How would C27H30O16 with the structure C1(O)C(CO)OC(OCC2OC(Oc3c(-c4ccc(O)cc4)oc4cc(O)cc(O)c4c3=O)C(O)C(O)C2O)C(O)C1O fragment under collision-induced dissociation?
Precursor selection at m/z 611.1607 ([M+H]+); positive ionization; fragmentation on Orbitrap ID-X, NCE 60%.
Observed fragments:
strong (>30%): 287.0549
medium (5-30%): 85.0278 97.0278 69.0330
weak (<5%): 81.0329 61.0280 153.0177 109.0278
